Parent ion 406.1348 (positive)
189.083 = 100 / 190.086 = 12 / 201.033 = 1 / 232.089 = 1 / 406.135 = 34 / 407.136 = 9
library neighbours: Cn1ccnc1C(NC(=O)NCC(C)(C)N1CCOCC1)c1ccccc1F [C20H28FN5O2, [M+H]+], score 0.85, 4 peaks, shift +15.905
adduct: [M+H]+
neutral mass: 405.1271
candidate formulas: C18H20FN5O3S (+1.1 ppm), C17H22ClF6NO (-4.7 ppm), C19H18F3N5S (+9.9 ppm); 152 CHNOPSFCl formulas within 10 ppm
formula: C18H20FN5O3S
precursor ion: C18H21FN5O3S+
smiles: CNS(=O)(=O)c1cc(C(=O)NC(c2cccc(F)c2)c2nccn2C)n(C)c1
instrument: Bruker timsTOF Pro 2
collision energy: 20 eV
ccs: 203.0
